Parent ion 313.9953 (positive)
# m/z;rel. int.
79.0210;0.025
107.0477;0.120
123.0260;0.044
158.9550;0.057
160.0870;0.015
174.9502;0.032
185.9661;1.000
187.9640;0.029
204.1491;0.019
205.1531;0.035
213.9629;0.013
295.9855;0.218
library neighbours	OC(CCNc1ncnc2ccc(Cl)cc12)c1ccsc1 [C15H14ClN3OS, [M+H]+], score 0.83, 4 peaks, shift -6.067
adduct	[M+H]+
formula	C11H12BrN3OS
precursor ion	C11H13BrN3OS+
fragments	295.9855 C11H11BrN3S+, 185.9661 C5H5BrN3+, 158.9550 C4H4BrN2+, 123.0260 C7H7S+, 107.0477 C5H5N3+
smiles	OC(CCNc1ncc(Br)cn1)c1ccsc1
instrument	Orbitrap ID-X
collision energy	NCE 15/20/60 merged
